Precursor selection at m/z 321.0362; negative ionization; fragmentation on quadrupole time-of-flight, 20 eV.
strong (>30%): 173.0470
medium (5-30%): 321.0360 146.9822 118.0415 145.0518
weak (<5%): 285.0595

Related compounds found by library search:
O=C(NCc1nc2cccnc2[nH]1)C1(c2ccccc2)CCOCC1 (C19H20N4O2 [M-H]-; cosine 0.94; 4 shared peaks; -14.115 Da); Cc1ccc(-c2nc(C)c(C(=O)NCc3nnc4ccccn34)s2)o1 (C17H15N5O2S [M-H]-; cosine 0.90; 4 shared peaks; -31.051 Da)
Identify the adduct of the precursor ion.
[M-H]-
Which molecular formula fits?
C14H9ClF2N4O
Precursor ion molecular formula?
C14H8ClF2N4O-
m/z 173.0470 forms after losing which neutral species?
C6H3ClF2
Putative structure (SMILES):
O=C(NCc1nnc2ccccn12)c1cc(F)c(F)cc1Cl
